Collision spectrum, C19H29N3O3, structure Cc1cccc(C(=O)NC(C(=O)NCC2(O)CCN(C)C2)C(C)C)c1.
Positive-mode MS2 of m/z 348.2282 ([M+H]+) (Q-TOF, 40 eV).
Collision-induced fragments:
84.0808:11 (C5H10N+),
91.0546:11 (C7H7+),
96.0815:38 (C6H10N+),
119.0500:100 (C8H7O+),
131.1191:7 (C6H15N2O+),
190.1230:8 (C12H16NO+)
CCS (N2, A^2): 186.1
